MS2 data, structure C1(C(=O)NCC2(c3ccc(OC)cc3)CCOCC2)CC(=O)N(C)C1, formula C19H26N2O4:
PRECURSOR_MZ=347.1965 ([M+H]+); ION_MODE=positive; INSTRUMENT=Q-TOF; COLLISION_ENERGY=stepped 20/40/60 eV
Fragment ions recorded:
97.0655	11	C6H9O+
121.0653	38	C8H9O+
143.0820	23	C6H11N2O2+
144.0573	16	C10H8O+
159.0811	28	C11H11O+
187.1120	22	C13H15O+
239.1397	30	C12H19N2O3+
347.1973	100	C19H27N2O4+
Ion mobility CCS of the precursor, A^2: 175.2
